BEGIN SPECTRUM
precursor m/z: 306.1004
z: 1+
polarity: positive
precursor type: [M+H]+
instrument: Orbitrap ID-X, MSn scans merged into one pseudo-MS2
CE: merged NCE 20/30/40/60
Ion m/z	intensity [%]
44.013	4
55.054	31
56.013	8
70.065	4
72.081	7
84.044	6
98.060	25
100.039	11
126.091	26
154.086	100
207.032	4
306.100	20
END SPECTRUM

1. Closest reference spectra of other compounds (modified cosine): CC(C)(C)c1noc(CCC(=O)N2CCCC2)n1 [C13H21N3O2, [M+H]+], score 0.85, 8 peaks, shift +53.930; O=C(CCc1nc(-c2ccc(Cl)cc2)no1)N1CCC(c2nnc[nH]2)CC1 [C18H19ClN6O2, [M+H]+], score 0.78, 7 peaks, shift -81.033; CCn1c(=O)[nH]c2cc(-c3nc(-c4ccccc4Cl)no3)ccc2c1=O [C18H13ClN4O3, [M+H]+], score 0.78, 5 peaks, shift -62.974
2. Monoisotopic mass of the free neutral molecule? 305.0931
3. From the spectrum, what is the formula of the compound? C15H16ClN3O2
4. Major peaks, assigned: 126.091 C7H12NO+; 98.060 C5H8NO+; 55.054 C4H7+
5. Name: 3-(4-chlorophenyl)-5-[3-oxo-3-(1-pyrrolidinyl)propyl]-1,2,4-oxadiazole
6. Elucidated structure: O=C(CCc1nc(-c2ccc(Cl)cc2)no1)N1CCCC1
